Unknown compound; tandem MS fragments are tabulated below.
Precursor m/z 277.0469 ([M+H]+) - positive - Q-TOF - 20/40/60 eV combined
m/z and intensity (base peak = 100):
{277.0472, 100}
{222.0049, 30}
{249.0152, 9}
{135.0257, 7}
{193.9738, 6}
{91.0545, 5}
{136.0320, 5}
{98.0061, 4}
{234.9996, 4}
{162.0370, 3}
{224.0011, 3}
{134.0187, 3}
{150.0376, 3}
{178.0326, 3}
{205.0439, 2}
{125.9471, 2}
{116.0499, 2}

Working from [M+H]+: M = 277.0469 - 1.0073 = 276.0396 Da.
Only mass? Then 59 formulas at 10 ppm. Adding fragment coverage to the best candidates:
C5H14ClFN6S2 +0.8 ppm, 89%
C13H12N2OS2 +1.9 ppm, 97%
C10H10F2N2O3S +5.8 ppm, 94%
C7H15Cl2FN4S +6.4 ppm, 84%
Chosen: C13H12N2OS2. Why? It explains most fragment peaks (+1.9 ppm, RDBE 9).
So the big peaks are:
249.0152 C11H9N2OS2+, loss of ethylene (C2H4)
234.9996 C10H7N2OS2+, loss of C3H6
222.0049 C10H8NOS2+, loss of C3H5N
193.9738 C8H4NOS2+, loss of C5H9N
The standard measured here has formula C13H12N2OS2 and structure C=C1Cn2c(nc3sc4c(c3c2=O)CCCC4)S1.
